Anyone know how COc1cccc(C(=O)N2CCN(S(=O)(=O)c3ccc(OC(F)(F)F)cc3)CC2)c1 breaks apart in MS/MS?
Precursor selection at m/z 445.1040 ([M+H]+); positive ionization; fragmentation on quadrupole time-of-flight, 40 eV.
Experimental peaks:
135.045 / 100
107.049 / 21
77.039 / 7
92.026 / 3
